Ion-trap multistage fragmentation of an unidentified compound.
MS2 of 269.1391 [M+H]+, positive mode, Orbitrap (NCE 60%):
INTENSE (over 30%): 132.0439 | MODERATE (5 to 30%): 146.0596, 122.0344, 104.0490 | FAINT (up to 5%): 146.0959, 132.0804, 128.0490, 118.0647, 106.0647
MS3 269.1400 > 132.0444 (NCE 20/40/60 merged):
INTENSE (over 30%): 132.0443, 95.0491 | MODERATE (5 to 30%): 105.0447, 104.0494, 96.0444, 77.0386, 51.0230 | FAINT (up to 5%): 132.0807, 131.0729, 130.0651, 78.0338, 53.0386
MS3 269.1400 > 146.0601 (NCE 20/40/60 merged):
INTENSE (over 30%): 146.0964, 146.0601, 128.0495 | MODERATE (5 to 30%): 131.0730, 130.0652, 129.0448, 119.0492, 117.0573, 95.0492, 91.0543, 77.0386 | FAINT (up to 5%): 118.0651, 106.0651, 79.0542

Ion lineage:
C15H17N4O+ -(C7H11N3)-> C8H6NO+
C15H17N4O+ -(C6H9N3)-> C9H8NO+
Question: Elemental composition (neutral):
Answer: C15H16N4O
Question: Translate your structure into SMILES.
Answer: O=C(Nc1cccnn1)N1CCCCc2ccccc21
